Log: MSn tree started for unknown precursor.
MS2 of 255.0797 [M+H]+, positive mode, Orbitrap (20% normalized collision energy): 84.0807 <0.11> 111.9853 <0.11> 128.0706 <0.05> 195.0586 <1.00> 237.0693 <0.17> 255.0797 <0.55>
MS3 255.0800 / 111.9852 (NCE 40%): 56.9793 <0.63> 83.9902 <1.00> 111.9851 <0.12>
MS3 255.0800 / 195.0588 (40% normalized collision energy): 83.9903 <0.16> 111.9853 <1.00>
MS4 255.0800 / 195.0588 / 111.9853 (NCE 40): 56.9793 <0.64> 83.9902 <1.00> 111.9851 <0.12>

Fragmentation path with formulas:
C11H15N2O3S+, minus C7H13NO2 gives C4H2NOS+
C11H15N2O3S+, minus C2H4O2 gives C9H11N2OS+, minus C5H9N gives C4H2NOS+
FORMULA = C11H14N2O3S
SMILES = O=C(O)CC1CCCCN1C(=O)c1cncs1
